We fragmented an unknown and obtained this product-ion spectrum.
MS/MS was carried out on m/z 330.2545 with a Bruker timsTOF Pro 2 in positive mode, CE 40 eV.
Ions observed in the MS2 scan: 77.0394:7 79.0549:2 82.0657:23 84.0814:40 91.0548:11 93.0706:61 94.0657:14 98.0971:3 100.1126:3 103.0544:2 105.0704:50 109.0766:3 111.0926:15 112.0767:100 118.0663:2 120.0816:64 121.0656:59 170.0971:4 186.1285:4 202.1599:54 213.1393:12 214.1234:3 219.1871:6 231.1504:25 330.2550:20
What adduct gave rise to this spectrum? [M+H]+. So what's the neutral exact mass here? 329.2467. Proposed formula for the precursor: C20H32N3O+. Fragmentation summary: 202.1599 C14H20N+; 120.0816 C8H10N+; 112.0767 C6H10NO+; 105.0704 C8H9+; 93.0706 C7H9+. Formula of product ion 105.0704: C8H9+. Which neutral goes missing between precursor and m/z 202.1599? C6H12N2O. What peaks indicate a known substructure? 91.0548 = benzyl/tropylium, 84.0814 = tetrahydropyridinium (piperidine type). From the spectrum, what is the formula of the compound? C20H31N3O. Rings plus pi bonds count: 7. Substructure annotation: amide; secondary amine; tertiary amine; benzene ring; piperidine. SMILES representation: C(NC(=O)C1CCNCC1)c1ccccc1CN1CCCC(C)C1. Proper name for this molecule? N-({2-[(3-methylpiperidin-1-yl)methyl]phenyl}methyl)piperidine-4-carboxamide.
